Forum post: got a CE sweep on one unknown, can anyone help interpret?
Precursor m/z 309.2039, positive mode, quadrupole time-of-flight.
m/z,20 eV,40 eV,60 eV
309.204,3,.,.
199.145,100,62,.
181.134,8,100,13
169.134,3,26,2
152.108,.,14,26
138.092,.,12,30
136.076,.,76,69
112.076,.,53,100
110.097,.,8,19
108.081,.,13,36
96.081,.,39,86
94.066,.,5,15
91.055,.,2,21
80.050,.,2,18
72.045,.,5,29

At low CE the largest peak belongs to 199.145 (C10H19N2O2+); by high CE, 112.076 (C6H10NO+) is largest.
Adduct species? [M+H]+
Q: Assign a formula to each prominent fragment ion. 199.145 C10H19N2O2+; 181.134 C10H17N2O+; 169.134 C9H17N2O+; 152.108 C9H14NO+; 138.092 C8H12NO+; 136.076 C8H10NO+; 112.076 C6H10NO+; 110.097 C7H12N+
Give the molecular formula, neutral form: C14H24N6O2
Can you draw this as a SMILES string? CN(C)C(=O)CC1(O)CCCN(Cc2nnnn2C2CC2)C1
